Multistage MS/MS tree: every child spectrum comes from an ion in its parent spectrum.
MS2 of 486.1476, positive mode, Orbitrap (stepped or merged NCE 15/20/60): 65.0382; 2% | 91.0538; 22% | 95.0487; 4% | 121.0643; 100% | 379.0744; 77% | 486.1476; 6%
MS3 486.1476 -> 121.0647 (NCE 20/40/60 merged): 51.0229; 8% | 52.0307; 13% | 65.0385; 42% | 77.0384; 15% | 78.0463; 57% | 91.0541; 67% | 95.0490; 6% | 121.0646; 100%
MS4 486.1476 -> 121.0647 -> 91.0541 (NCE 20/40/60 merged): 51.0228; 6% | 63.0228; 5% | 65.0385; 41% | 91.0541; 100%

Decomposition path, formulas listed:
C27H24N3O4S+ -(C19H15N3O3S)-> C8H9O+ -(CH2O)-> C7H7+
{"adduct": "[M+H]+", "formula": "C27H23N3O4S", "smiles": "COc1cccc(Cn2c(SCC(=O)NCc3ccccc3)nc3c(oc4ccccc43)c2=O)c1"}
